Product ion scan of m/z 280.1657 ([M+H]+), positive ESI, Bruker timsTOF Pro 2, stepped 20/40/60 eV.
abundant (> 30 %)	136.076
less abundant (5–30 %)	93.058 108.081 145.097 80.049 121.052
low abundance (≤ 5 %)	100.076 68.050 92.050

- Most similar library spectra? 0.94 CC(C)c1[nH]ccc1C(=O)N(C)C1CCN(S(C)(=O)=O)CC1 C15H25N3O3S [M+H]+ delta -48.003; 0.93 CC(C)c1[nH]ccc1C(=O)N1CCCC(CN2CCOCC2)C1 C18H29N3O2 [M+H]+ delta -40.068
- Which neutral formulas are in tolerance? C14H21N3O3 (+0.5 ppm), C11H22FN3O4 (-3.6 ppm), C12H26NO4P (-5.4 ppm), C14H24ClF2N (+6.8 ppm), C12H20F3N3O (+9.2 ppm); 11 CHNOPSFCl formulas within 10 ppm
- Formula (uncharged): C14H21N3O3
- Elemental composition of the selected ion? C14H22N3O3+
- Assigned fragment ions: 136.076 C8H10NO+; 108.081 C7H10N+; 93.058 C6H7N+
- Best-matching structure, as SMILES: CC(C)c1[nH]ccc1C(=O)N1CCCC(O)(C(N)=O)C1
